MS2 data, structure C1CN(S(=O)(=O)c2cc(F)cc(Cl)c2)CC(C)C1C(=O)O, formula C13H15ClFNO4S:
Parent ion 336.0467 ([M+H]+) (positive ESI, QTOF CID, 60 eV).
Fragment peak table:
- over 30%: 128.9909 [C6H3ClF+]
- 5 to 30%: 82.0657 [C5H8N+] / 96.0810 [C6H10N+] / 108.9844 [C6H2Cl+] / 156.9968
- up to 5%: 74.0155 [C6H2+] / 81.0703 [C6H9+] / 82.0294 / 98.0971 [C6H12N+] / 128.0718 [C6H10NO2+]
CCS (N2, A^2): 167.3
